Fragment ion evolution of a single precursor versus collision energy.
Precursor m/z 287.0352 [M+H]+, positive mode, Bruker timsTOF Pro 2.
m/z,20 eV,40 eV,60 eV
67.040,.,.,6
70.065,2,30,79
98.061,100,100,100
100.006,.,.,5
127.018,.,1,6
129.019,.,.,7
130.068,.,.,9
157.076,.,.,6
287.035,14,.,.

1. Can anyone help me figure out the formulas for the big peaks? 98.061 C5H8NO+, 70.065 C4H8N+
2. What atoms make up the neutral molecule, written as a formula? C12H12Cl2N2O2
3. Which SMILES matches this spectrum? O=C1CCCC(C(=O)Nc2cc(Cl)cc(Cl)c2)N1
